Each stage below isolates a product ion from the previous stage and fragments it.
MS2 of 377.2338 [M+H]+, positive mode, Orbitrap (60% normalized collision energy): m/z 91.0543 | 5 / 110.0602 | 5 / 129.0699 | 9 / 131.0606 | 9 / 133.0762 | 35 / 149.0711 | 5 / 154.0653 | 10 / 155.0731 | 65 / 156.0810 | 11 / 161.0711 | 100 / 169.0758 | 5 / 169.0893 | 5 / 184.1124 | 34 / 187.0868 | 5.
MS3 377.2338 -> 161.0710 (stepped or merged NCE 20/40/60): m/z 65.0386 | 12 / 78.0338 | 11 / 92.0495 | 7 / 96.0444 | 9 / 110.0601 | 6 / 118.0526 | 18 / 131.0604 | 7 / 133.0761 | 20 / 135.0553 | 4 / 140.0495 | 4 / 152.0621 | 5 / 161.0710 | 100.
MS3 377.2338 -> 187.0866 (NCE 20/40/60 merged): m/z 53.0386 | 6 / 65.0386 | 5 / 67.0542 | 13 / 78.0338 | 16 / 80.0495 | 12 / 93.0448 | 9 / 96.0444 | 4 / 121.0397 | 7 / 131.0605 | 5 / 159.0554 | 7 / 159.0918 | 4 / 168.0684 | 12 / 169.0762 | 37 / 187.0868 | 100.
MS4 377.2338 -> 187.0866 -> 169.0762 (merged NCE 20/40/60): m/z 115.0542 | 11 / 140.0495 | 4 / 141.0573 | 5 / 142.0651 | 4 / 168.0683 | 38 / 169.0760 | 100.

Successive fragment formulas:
C23H29N4O+ -(C14H20N2)-> C9H9N2O+
C23H29N4O+ -(C12H18N2)-> C11H11N2O+ -(H2O)-> C11H9N2+
1. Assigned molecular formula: C23H28N4O
2. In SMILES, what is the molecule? CCc1cccc2c(C3CCN(c4ncccc4C(=O)N(C)C)CC3)c[nH]c12
